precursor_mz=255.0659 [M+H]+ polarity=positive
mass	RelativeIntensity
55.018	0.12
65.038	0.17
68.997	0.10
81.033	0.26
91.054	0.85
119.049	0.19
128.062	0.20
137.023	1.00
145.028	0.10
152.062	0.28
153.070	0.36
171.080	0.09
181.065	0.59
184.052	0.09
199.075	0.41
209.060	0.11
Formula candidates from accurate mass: C8H10N6O2S (+0.1 ppm), C8H16ClN2O3P (-0.3 ppm), C16H6N4 (-2.5 ppm), C15H10O4 (+2.8 ppm); 12 CHNOPSFCl formulas within 5 ppm. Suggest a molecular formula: C15H10O4. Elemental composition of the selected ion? C15H11O4+. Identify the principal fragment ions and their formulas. 181.065 C13H9O+; 137.023 C7H5O3+; 91.054 C7H7+. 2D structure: c1(C=C2Oc3cc(O)ccc3C2=O)ccc(O)cc1. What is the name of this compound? Hispidol. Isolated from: Retama raetam, Glycine max. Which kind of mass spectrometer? Orbitrap ID-X. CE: NCE 60.
